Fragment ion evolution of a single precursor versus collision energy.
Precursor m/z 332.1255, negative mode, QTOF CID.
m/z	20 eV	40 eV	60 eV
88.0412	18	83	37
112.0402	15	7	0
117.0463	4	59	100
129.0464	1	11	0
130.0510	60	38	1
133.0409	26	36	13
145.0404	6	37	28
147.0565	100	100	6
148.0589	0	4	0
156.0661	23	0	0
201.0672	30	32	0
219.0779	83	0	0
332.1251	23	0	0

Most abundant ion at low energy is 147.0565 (C8H7N2O-); at high energy it is 117.0463 (C7H5N2-).
ADDUCT	[M-H]-
FRAGMENTS	219.0779 C11H11N2O3-, 201.0672 C11H9N2O2-, 156.0661 C7H10NO3-, 147.0565 C8H7N2O-, 145.0404 C8H5N2O-, 133.0409 C7H5N2O-, 130.0510 C5H8NO3-, 129.0464 C8H5N2-
FORMULA	C16H19N3O5
NAME	1-oxo-1-(3-oxo-1,2,3,4-tetrahydroquinoxalin-1-yl)propan-2-yl (2S)-2-acetamidopropanoate
SMILES	CC(=O)NC(C)C(=O)OC(C)C(=O)N1CC(=O)Nc2ccccc21
